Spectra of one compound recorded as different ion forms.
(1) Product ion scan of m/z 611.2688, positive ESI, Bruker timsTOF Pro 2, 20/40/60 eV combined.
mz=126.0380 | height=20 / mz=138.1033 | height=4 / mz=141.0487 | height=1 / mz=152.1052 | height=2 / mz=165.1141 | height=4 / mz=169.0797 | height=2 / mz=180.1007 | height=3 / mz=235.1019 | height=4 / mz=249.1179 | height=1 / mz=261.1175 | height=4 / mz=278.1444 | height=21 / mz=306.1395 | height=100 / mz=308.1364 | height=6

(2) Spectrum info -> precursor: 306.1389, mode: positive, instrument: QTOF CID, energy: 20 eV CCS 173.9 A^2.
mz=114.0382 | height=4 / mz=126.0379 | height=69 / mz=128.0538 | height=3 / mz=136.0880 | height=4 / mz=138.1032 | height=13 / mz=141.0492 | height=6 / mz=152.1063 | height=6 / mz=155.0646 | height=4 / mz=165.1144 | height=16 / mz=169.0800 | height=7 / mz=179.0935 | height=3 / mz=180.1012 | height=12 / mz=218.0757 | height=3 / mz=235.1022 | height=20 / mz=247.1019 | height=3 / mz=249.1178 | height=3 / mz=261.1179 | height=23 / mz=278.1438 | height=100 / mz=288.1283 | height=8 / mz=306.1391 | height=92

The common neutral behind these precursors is 305.1308 from 611.2688 as [2M+H]+; 305.1316 from 306.1389 as [M+H]+.
Which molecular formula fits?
C14H19N5OS
Annotated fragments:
from the [M+H]+ precursor, 278.1438 C13H20N5S+; 261.1179 C13H17N4S+; 165.1144 C8H13N4+; 138.1032 C7H12N3+; 126.0379 C6H8NS+
What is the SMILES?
CCc1nc(CN2CCN(c3cnn(C)c3)C(=O)C2)cs1
